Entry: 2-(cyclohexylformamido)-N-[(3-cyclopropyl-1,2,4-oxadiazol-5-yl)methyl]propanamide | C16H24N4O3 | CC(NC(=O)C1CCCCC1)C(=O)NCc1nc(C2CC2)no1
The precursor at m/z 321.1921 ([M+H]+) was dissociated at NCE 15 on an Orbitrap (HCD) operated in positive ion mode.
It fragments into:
44.049:9[C2H6N+] 83.086:3[C6H11+] 154.123:22[C9H16NO+] 182.117:100[C10H16NO2+]
